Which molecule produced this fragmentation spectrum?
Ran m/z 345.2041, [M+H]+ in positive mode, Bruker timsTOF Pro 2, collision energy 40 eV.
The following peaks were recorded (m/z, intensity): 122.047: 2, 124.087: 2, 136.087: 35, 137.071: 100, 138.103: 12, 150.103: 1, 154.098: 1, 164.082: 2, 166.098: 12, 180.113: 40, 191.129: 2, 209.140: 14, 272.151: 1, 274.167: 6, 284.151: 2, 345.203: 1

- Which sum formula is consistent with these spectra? C17H24N6O2
- Deduced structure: CC(C)c1cc(C(=O)N2CCOC(c3ccnc(N(C)C)n3)C2)n[nH]1
